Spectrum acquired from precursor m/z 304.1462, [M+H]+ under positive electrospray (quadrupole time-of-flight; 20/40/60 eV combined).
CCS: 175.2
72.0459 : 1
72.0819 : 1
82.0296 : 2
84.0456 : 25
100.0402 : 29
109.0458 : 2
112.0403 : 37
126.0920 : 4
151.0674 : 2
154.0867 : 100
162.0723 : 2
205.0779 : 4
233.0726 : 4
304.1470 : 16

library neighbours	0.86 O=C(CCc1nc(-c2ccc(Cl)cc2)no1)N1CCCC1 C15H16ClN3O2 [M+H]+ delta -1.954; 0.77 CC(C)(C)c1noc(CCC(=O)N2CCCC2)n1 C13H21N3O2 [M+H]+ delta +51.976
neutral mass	303.1383
candidate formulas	C16H18FN3O2 (+2.0 ppm), C9H15F2N9O (+7.1 ppm), C10H23ClFN3O4 (+9.3 ppm); 28 CHNOPSFCl formulas within 10 ppm
formula	C16H18FN3O2
diagnostic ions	109.0458 = fluorobenzyl
name	3-[3-(4-fluoro-3-methylphenyl)-1,2,4-oxadiazol-5-yl]-1-(3-methylazetidin-1-yl)propan-1-one
smiles	c1(-c2ccc(F)c(C)c2)noc(CCC(=O)N2CC(C)C2)n1
